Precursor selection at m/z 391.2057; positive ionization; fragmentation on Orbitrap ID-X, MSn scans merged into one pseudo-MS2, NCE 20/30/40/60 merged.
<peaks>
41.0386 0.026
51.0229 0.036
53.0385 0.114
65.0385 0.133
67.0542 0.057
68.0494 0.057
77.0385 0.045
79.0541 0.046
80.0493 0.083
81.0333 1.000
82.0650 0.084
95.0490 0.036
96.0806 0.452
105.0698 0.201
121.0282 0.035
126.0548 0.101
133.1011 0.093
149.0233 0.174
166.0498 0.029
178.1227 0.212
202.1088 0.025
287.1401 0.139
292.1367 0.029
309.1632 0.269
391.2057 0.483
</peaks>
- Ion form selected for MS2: [M+H]+
- Give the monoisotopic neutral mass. 390.1977
- Based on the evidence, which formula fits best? C21H30N2O3S
- Product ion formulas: 309.1632 C16H25N2O2S+; 96.0806 C6H10N+; 81.0333 C5H5O+
- What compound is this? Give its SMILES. Cc1cc(C)c(C)c(S(=O)(=O)NCC2CCN(Cc3ccco3)CC2)c1C
